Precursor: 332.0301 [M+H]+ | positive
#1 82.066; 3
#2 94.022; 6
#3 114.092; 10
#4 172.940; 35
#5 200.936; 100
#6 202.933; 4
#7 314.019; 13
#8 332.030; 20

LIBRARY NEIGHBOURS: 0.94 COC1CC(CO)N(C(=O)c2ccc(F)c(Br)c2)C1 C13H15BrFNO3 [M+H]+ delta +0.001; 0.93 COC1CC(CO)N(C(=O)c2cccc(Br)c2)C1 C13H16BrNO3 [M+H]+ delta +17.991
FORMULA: C13H15BrFNO3
SMILES: COC1CC(CO)N(C(=O)c2ccc(F)cc2Br)C1
INSTRUMENT: Bruker timsTOF Pro 2
COLLISION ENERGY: 20/40/60 eV combined
CCS: 159.4
